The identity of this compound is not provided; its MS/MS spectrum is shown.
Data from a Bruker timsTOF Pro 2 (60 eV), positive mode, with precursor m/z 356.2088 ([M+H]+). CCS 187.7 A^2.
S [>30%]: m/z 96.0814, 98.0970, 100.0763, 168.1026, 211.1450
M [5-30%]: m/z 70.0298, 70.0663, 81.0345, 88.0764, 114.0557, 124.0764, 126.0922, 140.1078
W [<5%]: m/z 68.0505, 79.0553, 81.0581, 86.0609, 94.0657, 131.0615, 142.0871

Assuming [M+H]+, what neutral mass results? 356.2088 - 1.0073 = 355.2015 Da.
Mass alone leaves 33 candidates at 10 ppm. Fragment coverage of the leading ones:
C16H26FN5O3 -1.3 ppm, 100%
C19H25N5O2 +2.0 ppm, 100%
C17H30N3O3P -2.7 ppm, 100%
Result: C19H25N5O2 (+2.0 ppm, RDBE 10). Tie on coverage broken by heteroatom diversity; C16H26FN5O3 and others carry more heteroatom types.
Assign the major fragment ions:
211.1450 C11H19N2O2+, loss of C8H7N3
168.1026 C9H14NO2+, loss of C10H12N4
100.0763 C5H10NO+, loss of C14H16N4O; methylene-morpholinium
98.0970 C6H12N+, loss of C13H14N4O2
96.0814 C6H10N+, loss of C13H16N4O2
Cleaved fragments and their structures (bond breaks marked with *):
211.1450 *CN1CCCC(C(=O)N2CCOCC2)C1
98.0970 *CN1CCCC(*)C1
96.0814 *CN1CCCC(*)C1
The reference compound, O=C(C1CCCN(Cc2ncnn2-c2ccccc2)C1)N1CCOCC1, has the formula C19H25N5O2.
Isomers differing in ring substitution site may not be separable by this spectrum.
